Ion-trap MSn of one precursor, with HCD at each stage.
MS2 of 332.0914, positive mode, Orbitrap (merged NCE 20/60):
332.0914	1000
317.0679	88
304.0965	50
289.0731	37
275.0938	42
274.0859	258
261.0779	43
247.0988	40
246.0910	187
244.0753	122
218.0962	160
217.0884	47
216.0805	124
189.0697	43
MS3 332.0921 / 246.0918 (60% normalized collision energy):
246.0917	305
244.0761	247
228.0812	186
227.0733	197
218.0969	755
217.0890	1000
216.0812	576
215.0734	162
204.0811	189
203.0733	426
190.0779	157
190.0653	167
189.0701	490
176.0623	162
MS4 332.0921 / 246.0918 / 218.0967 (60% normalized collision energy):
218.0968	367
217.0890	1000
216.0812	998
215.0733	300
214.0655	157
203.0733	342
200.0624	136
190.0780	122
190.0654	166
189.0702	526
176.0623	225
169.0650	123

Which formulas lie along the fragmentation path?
C20H14NO4+, minus C3H2O3 gives C17H12NO+, minus CO gives C16H12N+
Question: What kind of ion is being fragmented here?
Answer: [M]+
Question: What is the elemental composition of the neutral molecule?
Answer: C20H14NO4+
Question: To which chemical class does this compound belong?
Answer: Benzophenanthridine alkaloids / Quaternary benzophenanthridine alkaloids
Question: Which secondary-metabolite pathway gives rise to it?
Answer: Alkaloids > Tyrosine alkaloids > Isoquinoline alkaloids
Question: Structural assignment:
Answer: C[n+]1cc2c3c(ccc2c2ccc4cc5c(cc4c21)OCO5)OCO3
Question: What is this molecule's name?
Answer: Sanguinarine
